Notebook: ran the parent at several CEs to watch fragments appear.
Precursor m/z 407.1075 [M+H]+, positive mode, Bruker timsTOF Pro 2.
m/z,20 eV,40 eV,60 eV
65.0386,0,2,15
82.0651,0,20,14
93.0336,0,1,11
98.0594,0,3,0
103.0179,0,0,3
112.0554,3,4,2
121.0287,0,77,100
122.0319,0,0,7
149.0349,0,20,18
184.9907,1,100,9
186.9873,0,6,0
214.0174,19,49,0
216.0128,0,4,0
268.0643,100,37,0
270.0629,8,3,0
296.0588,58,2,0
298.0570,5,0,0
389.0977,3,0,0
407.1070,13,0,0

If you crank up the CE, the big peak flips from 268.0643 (C12H14NO4S+) to 121.0287 (C7H5O2+).
Label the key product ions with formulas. 296.0588 C13H14NO5S+; 268.0643 C12H14NO4S+; 214.0174 C8H8NO4S+; 184.9907 C7H5O4S+; 121.0287 C7H5O2+; 93.0336 C6H5O+; 82.0651 C5H8N+; 65.0386 C5H5+
What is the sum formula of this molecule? C19H19FN2O5S
Tentative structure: O=C(O)c1ccc(S(=O)(=O)N2CCC(C(=O)Nc3ccc(F)cc3)CC2)cc1
